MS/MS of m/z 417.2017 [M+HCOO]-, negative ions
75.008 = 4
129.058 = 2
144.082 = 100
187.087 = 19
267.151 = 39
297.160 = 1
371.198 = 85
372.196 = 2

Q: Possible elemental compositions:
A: C14H25FN8O3 (+0.4 ppm), C14H33FN4O2S2 (+1.6 ppm), C11H26F2N8O4 (-2.7 ppm), C21H28N2O4 (-3.8 ppm); 57 CHNOPSFCl formulas within 10 ppm
Q: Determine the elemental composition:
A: C21H28N2O4
Q: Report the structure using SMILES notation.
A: CCOC(=O)COC1CCC(NC(=O)c2cc3c(C)c(C)ccc3[nH]2)CC1
Q: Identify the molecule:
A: ethyl 2-{[4-(4,5-dimethyl-1H-indole-2-amido)cyclohexyl]oxy}acetate
Q: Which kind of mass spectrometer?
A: Bruker timsTOF Pro 2
Q: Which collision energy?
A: 40 eV
Q: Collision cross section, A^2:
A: 215.0
